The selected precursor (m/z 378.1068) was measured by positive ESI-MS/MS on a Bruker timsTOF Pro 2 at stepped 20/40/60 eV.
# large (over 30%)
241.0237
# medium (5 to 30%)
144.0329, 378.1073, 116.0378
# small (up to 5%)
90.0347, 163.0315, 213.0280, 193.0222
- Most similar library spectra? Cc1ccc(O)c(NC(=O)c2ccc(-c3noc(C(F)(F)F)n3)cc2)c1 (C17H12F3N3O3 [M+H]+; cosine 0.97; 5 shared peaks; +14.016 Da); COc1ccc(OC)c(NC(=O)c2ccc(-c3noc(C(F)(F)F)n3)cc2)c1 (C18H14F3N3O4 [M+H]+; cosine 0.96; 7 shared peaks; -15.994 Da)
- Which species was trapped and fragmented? [M+H]+
- Formulas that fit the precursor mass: C13H20FN5O3S2 (+1.0 ppm), C18H14F3N3O3 (+2.1 ppm), C19H21FNO2PS (-5.1 ppm), C15H23NO6S2 (+7.5 ppm); 131 CHNOPSFCl formulas within 10 ppm
- Elemental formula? C18H14F3N3O3
- How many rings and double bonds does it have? 12
- Groups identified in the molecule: amide; methoxy; benzene ring; trifluoromethyl
- Inferred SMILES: COc1cc(C)ccc1NC(=O)c1ccc(-c2noc(C(F)(F)F)n2)cc1
